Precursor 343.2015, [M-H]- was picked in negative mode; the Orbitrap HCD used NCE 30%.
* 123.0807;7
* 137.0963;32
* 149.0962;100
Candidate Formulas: C15H28F4N2O2 (+0.2 ppm), C13H25FN8O2 (+0.9 ppm), C20H28N2O3 (-3.5 ppm), C11H30FN6O3P (-3.9 ppm); 15 CHNOPSFCl formulas within 5 ppm
Formula: C20H28N2O3
Fragments: 149.0962 C10H13O-; 137.0963 C9H13O-; 123.0807 C8H11O-
Groups: amide, ketone, benzene ring
Name: N'-[(1Z)-3,3-dimethyl-5-oxocyclohexylidene]-2-[5-methyl-2-(propan-2-yl)phenoxy]acetohydrazide
Smiles: Cc1ccc(C(C)C)c(OCC(=O)NN=C2CC(=O)CC(C)(C)C2)c1
